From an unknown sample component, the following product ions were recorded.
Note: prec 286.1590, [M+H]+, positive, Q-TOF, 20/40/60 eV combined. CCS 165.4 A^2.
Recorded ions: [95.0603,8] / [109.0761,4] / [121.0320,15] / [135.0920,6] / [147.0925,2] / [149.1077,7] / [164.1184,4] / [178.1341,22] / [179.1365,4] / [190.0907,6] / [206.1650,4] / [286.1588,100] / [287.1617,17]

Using [M+H]+, the arithmetic 286.1590 - 1.0073 gives 285.1517 Da for M.
Formula: C13H23N3O2S, +2.2 ppm, RDBE 4 (one of 16 candidates at 10 ppm).
Observed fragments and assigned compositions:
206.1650 C12H20N3+, loss of CH4O2S
190.0907 C8H16NO2S+, loss of C5H8N2
178.1341 C10H16N3+, loss of C3H8O2S
164.1184 C9H14N3+, loss of C4H10O2S
149.1077 C9H13N2+, loss of C4H11NO2S
135.0920 C8H11N2+, loss of C5H13NO2S
121.0320 C4H9O2S+, loss of C9H15N3
109.0761 C6H9N2+, loss of C7H15NO2S
95.0603 C5H7N2+, loss of C8H17NO2S
Annotated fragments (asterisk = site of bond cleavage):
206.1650 *CCCN1CCCC(c2cc(C)[nH]n2)C1
178.1341 *CN1CCCC(c2cc(C)[nH]n2)C1
164.1184 *N1CCCC(c2cc(C)[nH]n2)C1
149.1077 *CCCC(C*)c1cc(C)[nH]n1
Structure: Cc1cc(C2CCCN(CCCS(C)(=O)=O)C2)n[nH]1 (C13H23N3O2S).
